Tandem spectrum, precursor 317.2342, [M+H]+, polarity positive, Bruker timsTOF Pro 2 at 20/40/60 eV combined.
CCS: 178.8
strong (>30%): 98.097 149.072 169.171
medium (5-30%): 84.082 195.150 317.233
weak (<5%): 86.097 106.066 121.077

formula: C18H28N4O
fragments: 195.150 C11H19N2O+, 169.171 C10H21N2+, 149.072 C8H9N2O+, 121.077 C7H9N2+, 106.066 C7H8N+, 98.097 C6H12N+, 84.082 C5H10N+
diagnostic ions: 84.082 = tetrahydropyridinium (piperidine type)
groups: tertiary amine, urea, pyridine, piperidine, pyrrolidine
smiles: Cc1ccc(NC(=O)N2CCC(CN3CCCCC3)C2)c(C)n1
